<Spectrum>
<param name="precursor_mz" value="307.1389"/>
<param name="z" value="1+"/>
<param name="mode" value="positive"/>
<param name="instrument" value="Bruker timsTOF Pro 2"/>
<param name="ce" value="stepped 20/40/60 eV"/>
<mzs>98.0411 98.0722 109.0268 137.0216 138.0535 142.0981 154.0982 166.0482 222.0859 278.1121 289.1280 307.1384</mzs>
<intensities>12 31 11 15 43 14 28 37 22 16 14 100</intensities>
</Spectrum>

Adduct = [M+H]+
Candidate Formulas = C14H18N4O4 (-3.9 ppm), C12H17F3N4O2 (+4.1 ppm), C14H23FO4S (+4.9 ppm), C11H21F3O6 (+8.5 ppm), C17H22O3S (+8.7 ppm); 32 CHNOPSFCl formulas within 10 ppm
Formula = C12H17F3N4O2
Precursor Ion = C12H18F3N4O2+
Smiles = CCc1nc(CCNC(=O)C2CNCC2C(F)(F)F)no1
